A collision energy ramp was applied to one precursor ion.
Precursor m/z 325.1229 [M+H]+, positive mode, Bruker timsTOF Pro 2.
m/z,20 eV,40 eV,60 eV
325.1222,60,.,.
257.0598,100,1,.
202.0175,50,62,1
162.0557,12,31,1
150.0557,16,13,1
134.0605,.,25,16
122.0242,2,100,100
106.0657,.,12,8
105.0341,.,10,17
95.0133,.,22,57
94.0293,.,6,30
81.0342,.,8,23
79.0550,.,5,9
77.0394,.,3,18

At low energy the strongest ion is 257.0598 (C10H13N2O4S+), but at high energy 122.0242 (C6H4NO2+) outgrows it.
Can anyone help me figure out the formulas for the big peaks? 257.0598 C10H13N2O4S+; 202.0175 C7H8NO4S+; 162.0557 C9H8NO2+; 150.0557 C8H8NO2+; 134.0605 C8H8NO+; 122.0242 C6H4NO2+; 106.0657 C7H8N+; 105.0341 C7H5O+
Which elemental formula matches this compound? C15H20N2O4S
Give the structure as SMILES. C#CCN(C(=O)c1ccc(CNS(C)(=O)=O)o1)C1CCCC1
What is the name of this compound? N-cyclopentyl-5-(methanesulfonamidomethyl)-N-(prop-2-yn-1-yl)furan-2-carboxamide
